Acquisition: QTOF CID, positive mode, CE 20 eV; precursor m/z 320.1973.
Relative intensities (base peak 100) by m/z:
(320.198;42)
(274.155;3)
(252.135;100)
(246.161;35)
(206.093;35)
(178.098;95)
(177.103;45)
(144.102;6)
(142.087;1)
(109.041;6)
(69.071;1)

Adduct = [M+H]+
Formula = C17H25N3O3
Smiles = CCOC(=O)C1CCCN1C(=O)c1cc(C)n(C(C)C2CC2)n1
